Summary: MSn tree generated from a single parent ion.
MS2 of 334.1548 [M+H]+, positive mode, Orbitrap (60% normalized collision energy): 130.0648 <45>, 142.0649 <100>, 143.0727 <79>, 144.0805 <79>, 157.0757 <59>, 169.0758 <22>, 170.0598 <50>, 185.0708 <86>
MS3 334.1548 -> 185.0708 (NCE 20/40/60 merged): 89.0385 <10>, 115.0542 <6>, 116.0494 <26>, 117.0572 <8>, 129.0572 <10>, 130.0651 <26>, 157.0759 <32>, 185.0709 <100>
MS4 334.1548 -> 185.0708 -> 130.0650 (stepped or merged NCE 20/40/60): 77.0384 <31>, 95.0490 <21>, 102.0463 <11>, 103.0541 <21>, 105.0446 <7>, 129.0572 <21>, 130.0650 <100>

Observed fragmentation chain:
C20H20N3O2+ -(C9H11NO)-> C11H9N2O+ -(C2HNO)-> C9H8N+
Formula	C20H19N3O2
Name	N'-(2-ethoxybenzylidene)-2-methyl-3-quinolinecarbohydrazide
Smiles	CCOc1ccccc1C=NNC(=O)c1cc2ccccc2nc1C
